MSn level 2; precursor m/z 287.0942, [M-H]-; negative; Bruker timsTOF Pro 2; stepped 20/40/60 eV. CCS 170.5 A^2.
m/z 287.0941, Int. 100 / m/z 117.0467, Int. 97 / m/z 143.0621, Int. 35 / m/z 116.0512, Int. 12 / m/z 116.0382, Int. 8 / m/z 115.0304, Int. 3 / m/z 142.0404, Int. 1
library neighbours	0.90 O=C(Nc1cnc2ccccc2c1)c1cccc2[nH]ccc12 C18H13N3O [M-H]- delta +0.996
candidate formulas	C17H12N4O (+1.3 ppm), C12H12F4N4 (+5.8 ppm), C8H19Cl2FN6 (-6.1 ppm); 37 CHNOPSFCl formulas within 10 ppm
formula	C17H12N4O
precursor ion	C17H11N4O-
fragments	143.0621 C9H7N2-; 117.0467 C7H5N2-; 116.0382 C7H4N2-
smiles	O=C(Nc1cnc2ccccc2c1)c1ccc2[nH]cnc2c1
name	N-(quinolin-3-yl)-1H-1,3-benzodiazole-5-carboxamide
